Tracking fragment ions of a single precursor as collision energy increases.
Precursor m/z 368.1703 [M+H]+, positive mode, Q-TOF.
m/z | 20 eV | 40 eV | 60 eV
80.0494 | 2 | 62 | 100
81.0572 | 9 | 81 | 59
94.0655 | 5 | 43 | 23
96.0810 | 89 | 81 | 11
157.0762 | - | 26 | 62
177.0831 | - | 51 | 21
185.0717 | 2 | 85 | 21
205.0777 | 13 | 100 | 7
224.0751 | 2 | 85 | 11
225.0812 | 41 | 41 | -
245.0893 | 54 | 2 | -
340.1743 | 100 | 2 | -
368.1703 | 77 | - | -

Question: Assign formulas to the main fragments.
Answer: 340.1743 C16H21F3N5+; 245.0893 C11H12F3N2O+; 205.0777 C11H10FN2O+; 185.0717 C11H9N2O+; 157.0762 C10H9N2+
Question: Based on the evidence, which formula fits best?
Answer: C17H20F3N5O
Question: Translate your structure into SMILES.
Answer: CC(C)n1cc(CN2CCNC(=O)C2c2ccccc2C(F)(F)F)nn1
